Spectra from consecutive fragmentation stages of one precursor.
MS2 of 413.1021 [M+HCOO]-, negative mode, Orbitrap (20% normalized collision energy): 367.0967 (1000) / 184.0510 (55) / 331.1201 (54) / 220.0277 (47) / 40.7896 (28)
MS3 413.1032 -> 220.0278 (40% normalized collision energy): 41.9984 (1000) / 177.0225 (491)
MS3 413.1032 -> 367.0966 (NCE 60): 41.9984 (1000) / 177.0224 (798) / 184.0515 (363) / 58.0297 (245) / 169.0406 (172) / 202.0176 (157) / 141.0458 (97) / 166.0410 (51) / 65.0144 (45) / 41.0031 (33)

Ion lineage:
C20H18ClN4O4- -(C10H11NO3)-> C10H7ClN3O-
C20H18ClN4O4- -(CH2O2)-> C19H16ClN4O2-
Composition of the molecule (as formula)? C19H17ClN4O2
Output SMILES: O=C(NC(CC(N)=O)c1ccccc1)c1cn[nH]c1-c1ccccc1Cl
